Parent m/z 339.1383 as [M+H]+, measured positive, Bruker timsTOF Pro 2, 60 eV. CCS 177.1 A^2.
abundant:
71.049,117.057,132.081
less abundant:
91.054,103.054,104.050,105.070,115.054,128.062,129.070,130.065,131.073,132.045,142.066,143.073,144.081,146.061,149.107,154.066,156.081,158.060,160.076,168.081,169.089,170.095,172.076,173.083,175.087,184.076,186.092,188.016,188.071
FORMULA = C16H22N2O4S
NAME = N,N-dimethyl-1-(oxolane-2-carbonyl)-1,2,3,4-tetrahydroquinoline-7-sulfonamide
SMILES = CN(C)S(=O)(=O)c1ccc2c(c1)N(C(=O)C1CCCO1)CCC2
